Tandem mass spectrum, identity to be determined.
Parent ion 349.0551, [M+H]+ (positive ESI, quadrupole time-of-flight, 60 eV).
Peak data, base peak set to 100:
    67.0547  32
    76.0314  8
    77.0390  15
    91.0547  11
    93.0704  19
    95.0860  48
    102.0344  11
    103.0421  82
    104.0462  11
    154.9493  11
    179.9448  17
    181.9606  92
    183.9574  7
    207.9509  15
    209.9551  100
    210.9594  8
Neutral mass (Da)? 348.0473. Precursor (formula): C16H18BrN2O2+. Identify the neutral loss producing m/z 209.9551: C8H13NO. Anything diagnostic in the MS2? 77.0390 = phenyl. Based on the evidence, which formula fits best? C16H17BrN2O2. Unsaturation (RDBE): 9. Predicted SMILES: C(C(=O)NCc1nc2cc(Br)ccc2o1)(C1CC1)C1CC1.
